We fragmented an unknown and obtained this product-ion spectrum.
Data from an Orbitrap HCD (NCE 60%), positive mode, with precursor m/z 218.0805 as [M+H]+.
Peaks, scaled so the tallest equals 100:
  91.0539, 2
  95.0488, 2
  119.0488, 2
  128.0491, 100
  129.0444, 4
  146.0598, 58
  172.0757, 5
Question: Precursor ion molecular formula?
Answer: C12H12NO3+
Question: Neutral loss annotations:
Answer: CH2O2 (formic acid (or H2O + CO)) to 172.0757
Question: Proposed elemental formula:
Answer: C12H11NO3
Question: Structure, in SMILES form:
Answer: CC(C(=O)O)n1ccc2ccccc2c1=O
